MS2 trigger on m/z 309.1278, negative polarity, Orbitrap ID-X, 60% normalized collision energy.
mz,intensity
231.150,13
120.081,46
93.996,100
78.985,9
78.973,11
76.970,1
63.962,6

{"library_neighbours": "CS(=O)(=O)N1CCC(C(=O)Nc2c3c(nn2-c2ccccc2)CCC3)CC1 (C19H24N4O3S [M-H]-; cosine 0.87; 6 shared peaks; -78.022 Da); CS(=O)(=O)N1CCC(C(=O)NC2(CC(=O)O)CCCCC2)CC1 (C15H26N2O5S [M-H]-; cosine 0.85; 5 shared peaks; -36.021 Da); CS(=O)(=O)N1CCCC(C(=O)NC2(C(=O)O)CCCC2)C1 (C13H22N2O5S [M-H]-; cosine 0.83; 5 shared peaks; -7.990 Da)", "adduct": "[M-H]-", "candidate_formulas": "C15H22N2O3S (-0.1 ppm), C8H22N8OS2 (-2.3 ppm), C17H23ClO3 (+4.9 ppm); 18 CHNOPSFCl formulas within 5 ppm", "formula": "C15H22N2O3S", "fragments": "231.150 C14H19N2O-; 120.081 C8H10N-; 93.996 CH4NO2S-; 78.985 CH3O2S-; 78.973 HNO2S-; 63.962 O2S-", "smiles": "c1c(C)cc(C)cc1NC(=O)C1CCN(S(C)(=O)=O)CC1"}
